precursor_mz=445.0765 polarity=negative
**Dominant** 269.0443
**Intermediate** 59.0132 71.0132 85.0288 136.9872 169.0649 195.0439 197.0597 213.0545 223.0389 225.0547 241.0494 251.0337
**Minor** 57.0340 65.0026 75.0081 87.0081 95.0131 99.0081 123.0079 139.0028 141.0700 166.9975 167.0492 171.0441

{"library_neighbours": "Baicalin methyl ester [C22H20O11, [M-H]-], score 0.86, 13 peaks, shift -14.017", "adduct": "[M-H]-", "formula": "C21H18O11", "fragments": "269.0443 C15H9O5-, 251.0337 C15H7O4-, 241.0494 C14H9O4-, 223.0389 C14H7O3-, 136.9872 C6HO4-, 85.0288 C4H5O2-, 71.0132 C3H3O2-, 59.0132 C2H3O2-", "rdbe": "13", "np_class": "Shikimates and Phenylpropanoids / Flavonoids", "name": "Baicalin", "smiles": "O=C(O)C1OC(Oc2cc3oc(-c4ccccc4)cc(=O)c3c(O)c2O)C(O)C(O)C1O", "instrument": "Orbitrap ID-X", "collision_energy": "NCE 60"}
